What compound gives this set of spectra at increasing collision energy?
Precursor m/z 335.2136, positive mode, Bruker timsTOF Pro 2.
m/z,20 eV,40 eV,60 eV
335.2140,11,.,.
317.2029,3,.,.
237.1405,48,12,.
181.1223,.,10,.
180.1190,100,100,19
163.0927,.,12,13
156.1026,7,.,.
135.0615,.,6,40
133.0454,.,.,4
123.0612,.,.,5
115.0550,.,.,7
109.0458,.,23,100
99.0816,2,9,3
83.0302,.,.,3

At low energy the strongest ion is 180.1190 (C11H15FN+), but at high energy 109.0458 (C7H6F+) outgrows it.
Adduct	[M+H]+
Fragments	237.1405 C13H18FN2O+; 180.1190 C11H15FN+; 163.0927 C11H12F+; 135.0615 C9H8F+; 109.0458 C7H6F+
Formula	C19H27FN2O2
Smiles	CC(C)(C)CC(=O)NCC(=O)N1CCCC1Cc1ccc(F)cc1
Name	N-(2-{2-[(4-fluorophenyl)methyl]pyrrolidin-1-yl}-2-oxoethyl)-3,3-dimethylbutanamide
